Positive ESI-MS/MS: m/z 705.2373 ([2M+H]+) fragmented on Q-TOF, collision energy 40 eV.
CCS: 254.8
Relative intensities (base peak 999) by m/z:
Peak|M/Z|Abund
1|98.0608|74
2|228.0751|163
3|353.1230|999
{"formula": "C16H15F3N4O2", "smiles": "C1(C(=O)Nc2cnn(-c3ccc(C(F)(F)F)cc3)c2)CCCC(=O)N1"}
